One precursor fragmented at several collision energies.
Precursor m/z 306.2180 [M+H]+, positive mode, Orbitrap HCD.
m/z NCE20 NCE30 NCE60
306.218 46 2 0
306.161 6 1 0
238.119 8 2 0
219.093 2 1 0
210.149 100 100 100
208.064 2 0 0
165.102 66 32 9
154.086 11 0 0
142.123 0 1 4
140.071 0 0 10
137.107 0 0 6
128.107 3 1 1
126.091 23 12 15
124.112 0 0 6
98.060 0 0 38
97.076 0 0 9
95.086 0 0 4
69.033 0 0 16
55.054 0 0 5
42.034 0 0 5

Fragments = 210.149 C12H20NO2+, 165.102 C9H13N2O+, 154.086 C8H12NO2+, 126.091 C7H12NO+, 98.060 C5H8NO+, 69.033 C4H5O+
Formula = C17H27N3O2
Smiles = Cc1cc(C)n(CCCC(=O)N2CCC3(CCCO3)CC2)n1
